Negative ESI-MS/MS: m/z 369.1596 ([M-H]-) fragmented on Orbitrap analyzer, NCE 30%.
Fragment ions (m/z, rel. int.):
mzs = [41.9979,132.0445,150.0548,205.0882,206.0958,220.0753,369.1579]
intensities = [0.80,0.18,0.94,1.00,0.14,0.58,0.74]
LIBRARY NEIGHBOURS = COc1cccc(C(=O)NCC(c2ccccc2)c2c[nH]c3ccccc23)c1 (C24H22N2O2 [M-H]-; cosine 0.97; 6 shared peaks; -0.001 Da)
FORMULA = C24H22N2O2
DIAGNOSTIC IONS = 41.9979 = cyanate
RDBE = 15
SMILES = COc1ccccc1C(=O)NCC(c1ccccc1)c1c[nH]c2ccccc12
